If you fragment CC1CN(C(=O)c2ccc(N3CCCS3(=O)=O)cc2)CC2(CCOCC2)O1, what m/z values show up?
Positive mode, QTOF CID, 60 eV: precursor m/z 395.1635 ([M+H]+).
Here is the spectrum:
Ion m/z | intensity [%] | Annotation
77.039 | 4 | C6H5+
78.034 | 4 | C5H4N+
104.049 | 13 | C7H6N+
117.057 | 6 | C8H7N+
131.073 | 3 | C9H9N+
132.045 | 100 | C8H6NO+
160.076 | 5 | C10H10NO+
224.038 | 57 | C10H10NO3S+
226.035 | 4 | 
